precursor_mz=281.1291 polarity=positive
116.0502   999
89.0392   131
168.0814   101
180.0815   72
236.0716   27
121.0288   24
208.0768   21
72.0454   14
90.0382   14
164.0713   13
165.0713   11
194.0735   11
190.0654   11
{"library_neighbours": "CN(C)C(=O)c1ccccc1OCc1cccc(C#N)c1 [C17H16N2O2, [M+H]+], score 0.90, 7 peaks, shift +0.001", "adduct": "[M+H]+", "neutral_mass": "280.1212", "candidate_formulas": "C12H19F3N2S (-1.0 ppm), C11H22Cl2N4 (-1.2 ppm), C17H16N2O2 (+2.3 ppm), C9H17F5N2O2 (+2.9 ppm); 23 CHNOPSFCl formulas within 10 ppm", "formula": "C17H16N2O2", "rdbe": "11", "smiles": "CN(C)C(=O)c1ccccc1OCc1ccccc1C#N", "instrument": "Bruker timsTOF Pro 2", "collision_energy": "40 eV"}
